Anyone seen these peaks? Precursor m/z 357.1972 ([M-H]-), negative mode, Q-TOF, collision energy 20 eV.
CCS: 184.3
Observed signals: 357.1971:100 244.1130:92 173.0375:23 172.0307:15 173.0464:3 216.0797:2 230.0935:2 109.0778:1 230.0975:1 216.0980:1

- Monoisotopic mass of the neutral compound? 358.2039
- Which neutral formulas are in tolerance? C16H30N4O3S (+1.7 ppm), C15H32ClFN2O4 (+2.8 ppm), C14H27FN8S (-5.2 ppm), C23H31ClO (-5.2 ppm), C18H31ClN2O3 (+6.0 ppm); 40 CHNOPSFCl formulas within 10 ppm
- Molecular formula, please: C16H30N4O3S
- In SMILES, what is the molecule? O=C(Cn1nc(C)c(S(=O)(=O)N(CC)CC)c1C)NC(C)(C)CC
